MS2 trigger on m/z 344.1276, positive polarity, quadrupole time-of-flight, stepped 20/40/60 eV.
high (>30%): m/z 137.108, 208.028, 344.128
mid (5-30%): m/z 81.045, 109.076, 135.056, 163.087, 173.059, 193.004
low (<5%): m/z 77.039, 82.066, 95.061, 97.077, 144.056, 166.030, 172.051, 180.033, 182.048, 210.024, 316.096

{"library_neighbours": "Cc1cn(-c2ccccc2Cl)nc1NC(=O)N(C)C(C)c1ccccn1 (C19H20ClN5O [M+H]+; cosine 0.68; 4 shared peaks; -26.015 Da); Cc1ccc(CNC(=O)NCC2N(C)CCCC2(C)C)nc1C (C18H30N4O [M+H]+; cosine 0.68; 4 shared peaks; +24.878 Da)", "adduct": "[M+H]+", "formula": "C17H18ClN5O", "diagnostic_ions": "77.039 = phenyl", "smiles": "CCn1nc(C2CC2)cc1C(=O)Nc1nc2cccc(Cl)c2n1C"}
